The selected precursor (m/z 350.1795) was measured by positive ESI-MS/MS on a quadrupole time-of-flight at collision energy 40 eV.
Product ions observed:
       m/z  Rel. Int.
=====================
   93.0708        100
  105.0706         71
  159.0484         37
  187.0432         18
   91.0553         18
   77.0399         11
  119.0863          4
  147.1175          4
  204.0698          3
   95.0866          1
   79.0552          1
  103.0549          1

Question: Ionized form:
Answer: [M+H]+
Question: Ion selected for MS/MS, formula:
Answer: C19H28NO3S+
Question: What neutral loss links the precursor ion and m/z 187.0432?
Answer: C11H17N
Question: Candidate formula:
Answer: C19H27NO3S
Question: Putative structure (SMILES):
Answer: Cc1ccccc1CC(C)(C)NC(=O)C1CC12CCS(=O)(=O)CC2
